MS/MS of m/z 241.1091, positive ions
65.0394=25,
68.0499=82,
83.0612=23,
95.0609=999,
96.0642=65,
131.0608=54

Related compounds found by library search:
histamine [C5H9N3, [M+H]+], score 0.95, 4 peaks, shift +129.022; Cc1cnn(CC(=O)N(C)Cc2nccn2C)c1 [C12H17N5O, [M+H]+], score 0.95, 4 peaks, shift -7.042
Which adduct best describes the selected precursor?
[M+H]+
Candidate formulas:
C13H12N4O (+3.0 ppm), C11H17N2O2P (-3.9 ppm), C12H17ClN2O (-4.7 ppm), C9H18ClFN2O2 (-9.4 ppm); 15 CHNOPSFCl formulas within 10 ppm
Provide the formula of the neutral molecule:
C13H12N4O
Identify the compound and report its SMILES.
Cc1cnn(CC(=O)Nc2ccc(C#N)cc2)c1
MS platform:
Bruker timsTOF Pro 2
Collision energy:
40 eV
Collision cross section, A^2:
161.3
